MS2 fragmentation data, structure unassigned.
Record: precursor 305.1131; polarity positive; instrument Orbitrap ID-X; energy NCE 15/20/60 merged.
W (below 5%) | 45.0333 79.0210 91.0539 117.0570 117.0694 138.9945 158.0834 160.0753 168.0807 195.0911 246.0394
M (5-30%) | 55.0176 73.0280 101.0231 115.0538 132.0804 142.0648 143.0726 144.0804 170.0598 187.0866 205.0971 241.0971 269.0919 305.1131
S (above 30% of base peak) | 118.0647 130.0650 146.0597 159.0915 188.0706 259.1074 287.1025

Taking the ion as [M+H]+, the neutral mass is 305.1131 - 1.0073 = 304.1058 Da.
5 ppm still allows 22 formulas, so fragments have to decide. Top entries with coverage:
C15H16N2O5 -0.3 ppm, 97%
C8H22ClN4O4P -2.9 ppm, 83%
C9H17N6O4P +3.1 ppm, 97%
Result: C15H16N2O5 (-0.3 ppm, RDBE 9). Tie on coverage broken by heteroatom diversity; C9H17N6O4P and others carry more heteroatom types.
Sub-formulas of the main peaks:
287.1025 C15H15N2O4+, loss of water (H2O)
259.1074 C14H15N2O3+, loss of formic acid (or H2O + CO) (CH2O2)
241.0971 C14H13N2O2+, loss of CH4O3
205.0971 C11H13N2O2+, loss of C4H4O3
188.0706 C11H10NO2+, loss of C4H7NO3
159.0915 C10H11N2+, loss of C5H6O5; tryptophan immonium
132.0804 C9H10N+, loss of C6H7NO5
130.0650 C9H8N+, loss of C6H9NO5; indolylmethyl (quinolinium)
118.0647 C8H8N+, loss of C7H9NO5
Substructures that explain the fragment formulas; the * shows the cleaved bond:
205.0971 *NC(Cc1c[nH]c2ccccc12)C(=O)O
188.0706 *C(Cc1c[nH]c2ccccc12)C(=O)O
159.0915 *NC(*)Cc1c[nH]c2ccccc12
132.0804 *Cc1c[nH]c2ccccc12
Pretty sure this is N-(3-carboxypropanoyl)tryptophan, C15H16N2O5, SMILES O=C(O)CCC(=O)NC(Cc1c[nH]c2ccccc12)C(=O)O.
Which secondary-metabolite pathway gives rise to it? Amino acids and Peptides / Small peptides / Dipeptides
Has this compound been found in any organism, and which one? Glycine max
